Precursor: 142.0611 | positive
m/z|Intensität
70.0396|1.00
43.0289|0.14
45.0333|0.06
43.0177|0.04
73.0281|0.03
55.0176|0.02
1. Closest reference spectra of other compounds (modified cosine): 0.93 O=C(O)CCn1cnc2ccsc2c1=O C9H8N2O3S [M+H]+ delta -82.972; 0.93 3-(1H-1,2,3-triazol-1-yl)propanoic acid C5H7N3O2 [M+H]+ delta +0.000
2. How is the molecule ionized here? [M+H]+
3. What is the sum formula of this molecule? C5H7N3O2
4. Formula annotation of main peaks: 70.0396 C2H4N3+, 45.0333 C2H5O+, 43.0177 C2H3O+
5. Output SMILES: O=C(O)CCn1cncn1
6. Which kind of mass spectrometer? Orbitrap ID-X
7. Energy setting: 60% (normalized)
